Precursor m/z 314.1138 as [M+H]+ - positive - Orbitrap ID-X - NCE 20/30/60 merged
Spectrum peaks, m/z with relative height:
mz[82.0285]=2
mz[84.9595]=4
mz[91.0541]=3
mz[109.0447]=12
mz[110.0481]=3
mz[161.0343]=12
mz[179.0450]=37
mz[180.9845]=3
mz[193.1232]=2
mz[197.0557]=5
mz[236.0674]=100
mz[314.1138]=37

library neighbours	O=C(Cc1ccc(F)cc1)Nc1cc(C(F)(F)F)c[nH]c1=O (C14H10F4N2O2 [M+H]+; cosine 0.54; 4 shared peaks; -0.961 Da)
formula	C16H15N3O4
precursor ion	C16H16N3O4+
fragments	236.0674 C10H10N3O4+
smiles	c1ccccc1Cc1c(O)[nH]c2c(c1=O)c(=O)n(C)c(=O)n2C
